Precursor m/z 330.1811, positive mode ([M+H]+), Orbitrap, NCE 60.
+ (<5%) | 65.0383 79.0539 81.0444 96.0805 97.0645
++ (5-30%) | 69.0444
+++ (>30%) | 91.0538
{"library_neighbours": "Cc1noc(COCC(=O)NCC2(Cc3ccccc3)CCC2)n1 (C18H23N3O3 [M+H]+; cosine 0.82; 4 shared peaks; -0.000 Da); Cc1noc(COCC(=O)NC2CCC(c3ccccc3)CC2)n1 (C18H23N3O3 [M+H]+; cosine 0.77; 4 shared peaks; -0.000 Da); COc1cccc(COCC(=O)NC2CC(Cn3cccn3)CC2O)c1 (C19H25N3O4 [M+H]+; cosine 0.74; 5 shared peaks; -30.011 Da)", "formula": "C18H23N3O3", "precursor_ion": "C18H24N3O3+", "fragments": "96.0805 C6H10N+, 91.0538 C7H7+, 69.0444 C3H5N2+, 65.0383 C5H5+", "groups": "amide, alcohol, benzene ring, imidazole", "smiles": "O=C(COCc1ccccc1)NC1CC(Cn2ccnc2)CC1O"}
